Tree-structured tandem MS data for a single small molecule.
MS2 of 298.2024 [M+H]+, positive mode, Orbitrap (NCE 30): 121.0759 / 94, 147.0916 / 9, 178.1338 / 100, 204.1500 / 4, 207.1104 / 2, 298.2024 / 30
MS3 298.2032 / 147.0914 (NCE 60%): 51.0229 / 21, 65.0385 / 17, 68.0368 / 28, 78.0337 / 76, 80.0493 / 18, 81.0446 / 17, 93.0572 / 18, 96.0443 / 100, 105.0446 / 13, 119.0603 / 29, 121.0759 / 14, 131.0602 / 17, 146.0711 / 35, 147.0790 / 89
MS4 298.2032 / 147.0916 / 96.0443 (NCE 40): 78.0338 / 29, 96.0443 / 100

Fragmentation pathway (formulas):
C17H24N5+, minus C8H13N3 gives C9H11N2+
Chemical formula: C17H23N5
Which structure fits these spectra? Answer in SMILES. CCc1cc(CC)nc(N2CCN(c3ccccn3)CC2)n1
